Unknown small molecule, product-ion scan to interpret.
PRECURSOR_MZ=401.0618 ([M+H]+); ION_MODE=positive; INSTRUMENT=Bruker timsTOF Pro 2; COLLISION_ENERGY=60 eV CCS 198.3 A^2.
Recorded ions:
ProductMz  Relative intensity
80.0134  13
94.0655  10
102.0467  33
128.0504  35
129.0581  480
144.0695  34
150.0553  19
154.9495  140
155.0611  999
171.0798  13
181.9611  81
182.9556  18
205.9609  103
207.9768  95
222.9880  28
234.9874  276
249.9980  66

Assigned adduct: [M+H]+. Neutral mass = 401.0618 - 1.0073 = 400.0545 Da.
Allowing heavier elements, C18H17BrN4O2 fits at +2.6 ppm (RDBE 12).
Taking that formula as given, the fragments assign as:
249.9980 C10H9BrN3+, loss of C8H9NO2
234.9874 C10H8BrN2+, loss of C8H10N2O2
205.9609 C9H5BrN+, loss of C9H13N3O2
155.0611 C10H7N2+, loss of C8H11BrN2O2
154.9495 C6H4Br+, loss of C12H14N4O2
Q: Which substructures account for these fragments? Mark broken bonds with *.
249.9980 *NCc1cnn(-c2ccc(Br)cc2)c1
234.9874 *Cc1cnn(-c2ccc(Br)cc2)c1
155.0611 *Cc1cnn(-c2ccc(*)cc2)c1
154.9495 *c1ccc(Br)cc1
Compound: C1CCCc2noc(C(=O)NCc3cnn(-c4ccc(Br)cc4)c3)c21; Formula: C18H17BrN4O2
